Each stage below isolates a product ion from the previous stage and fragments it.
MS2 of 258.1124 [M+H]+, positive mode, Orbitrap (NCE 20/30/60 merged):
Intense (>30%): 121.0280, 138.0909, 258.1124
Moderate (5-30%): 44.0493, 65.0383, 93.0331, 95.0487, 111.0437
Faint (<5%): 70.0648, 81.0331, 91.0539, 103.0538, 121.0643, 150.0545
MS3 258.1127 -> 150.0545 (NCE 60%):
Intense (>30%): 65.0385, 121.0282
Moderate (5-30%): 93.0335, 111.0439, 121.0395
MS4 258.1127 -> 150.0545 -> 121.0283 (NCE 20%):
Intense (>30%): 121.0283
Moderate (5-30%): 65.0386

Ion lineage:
C15H16NO3+ -(C7H8O)-> C8H8NO2+ -(CH3N)-> C7H5O2+
1. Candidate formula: C15H15NO3
2. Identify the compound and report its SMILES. Oc1ccccc1C(=O)N1CCC(c2ccco2)C1
